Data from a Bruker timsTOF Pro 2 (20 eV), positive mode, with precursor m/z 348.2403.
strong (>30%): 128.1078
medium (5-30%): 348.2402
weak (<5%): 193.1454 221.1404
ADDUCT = [M+H]+
NEUTRAL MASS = 347.2321
CANDIDATE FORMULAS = C15H30FN5O3 (-0.7 ppm), C18H29N5O2 (+2.6 ppm), C17H33NO6 (+6.4 ppm); 13 CHNOPSFCl formulas within 10 ppm
FORMULA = C18H29N5O2
GROUPS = amide; tertiary amine; piperidine; morpholine
SMILES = CN(C(=O)C(C)(C)N1CCOCC1)C1CCCN(c2cccnn2)C1
NAME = N,2-dimethyl-2-(morpholin-4-yl)-N-[1-(pyridazin-3-yl)piperidin-3-yl]propanamide
